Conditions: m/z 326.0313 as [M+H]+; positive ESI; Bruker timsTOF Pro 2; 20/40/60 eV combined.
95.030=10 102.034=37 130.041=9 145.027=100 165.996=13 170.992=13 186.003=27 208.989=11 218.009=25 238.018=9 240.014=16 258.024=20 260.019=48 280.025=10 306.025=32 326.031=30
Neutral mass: 325.0232. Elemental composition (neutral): C11H10F3NO5S. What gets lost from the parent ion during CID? FH (hydrogen fluoride) to 306.025, CH2O2 (formic acid (or H2O + CO)) to 280.025. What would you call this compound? 3-hydroxy-1-[2-(trifluoromethyl)benzenesulfonyl]azetidine-3-carboxylic acid. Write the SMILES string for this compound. c1cccc(S(=O)(=O)N2CC(O)(C(=O)O)C2)c1C(F)(F)F.
